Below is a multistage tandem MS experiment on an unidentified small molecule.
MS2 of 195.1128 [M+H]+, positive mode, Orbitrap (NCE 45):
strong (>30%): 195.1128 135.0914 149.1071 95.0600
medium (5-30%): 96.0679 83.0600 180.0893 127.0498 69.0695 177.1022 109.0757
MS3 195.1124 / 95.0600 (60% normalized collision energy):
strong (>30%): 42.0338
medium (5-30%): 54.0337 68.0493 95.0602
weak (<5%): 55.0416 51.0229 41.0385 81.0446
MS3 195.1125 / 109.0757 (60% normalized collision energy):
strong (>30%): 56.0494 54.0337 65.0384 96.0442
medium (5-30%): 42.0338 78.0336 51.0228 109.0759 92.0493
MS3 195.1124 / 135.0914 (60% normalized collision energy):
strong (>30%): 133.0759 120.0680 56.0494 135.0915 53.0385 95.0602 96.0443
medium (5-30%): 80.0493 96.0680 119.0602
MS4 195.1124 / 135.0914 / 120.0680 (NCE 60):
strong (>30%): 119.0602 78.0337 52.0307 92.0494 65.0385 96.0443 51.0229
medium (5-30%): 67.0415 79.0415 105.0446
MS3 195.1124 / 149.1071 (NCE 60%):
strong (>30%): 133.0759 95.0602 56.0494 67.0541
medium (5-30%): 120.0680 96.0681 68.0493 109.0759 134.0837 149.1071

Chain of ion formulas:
C10H15N2O2+, minus C5H8O2 gives C5H7N2+
C10H15N2O2+, minus C4H6O2 gives C6H9N2+
C10H15N2O2+, minus C2H4O2 gives C8H11N2+, minus CH3 gives C7H8N2+
C10H15N2O2+, minus CH2O2 gives C9H13N2+
{"formula": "C10H14N2O2", "smiles": "Cc1cn2c(n1)C(C)CC(C(=O)O)C2"}
